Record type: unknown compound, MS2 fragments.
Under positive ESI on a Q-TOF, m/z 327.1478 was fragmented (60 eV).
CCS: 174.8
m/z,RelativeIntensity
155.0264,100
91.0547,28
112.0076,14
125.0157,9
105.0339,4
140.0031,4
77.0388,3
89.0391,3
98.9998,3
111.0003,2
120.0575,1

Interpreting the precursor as [M+H]+ gives M = 327.1478 - 1.0073, i.e. 326.1405 Da.
Of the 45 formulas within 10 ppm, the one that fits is C16H23ClN2O3 (+2.5 ppm, RDBE 6).
Identify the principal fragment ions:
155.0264 C8H8ClO+, loss of C8H16N2O2
125.0157 C7H6Cl+, loss of C9H18N2O3; chlorobenzyl
112.0076 C6H5Cl+, loss of C10H19N2O3
105.0339 C7H5O+, loss of C9H19ClN2O2
91.0547 C7H7+, loss of C9H17ClN2O3; benzyl/tropylium
These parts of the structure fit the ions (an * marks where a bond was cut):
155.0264 *Cc1ccc(OC)cc1Cl
125.0157 *Cc1ccc(*)cc1Cl
112.0076 *c1ccc(*)c(Cl)c1
105.0339 *c1ccc(OC)cc1*
So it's c1cc(CN2CCCC2(COC)C(=O)NC)c(Cl)cc1OC, which fits C16H23ClN2O3.
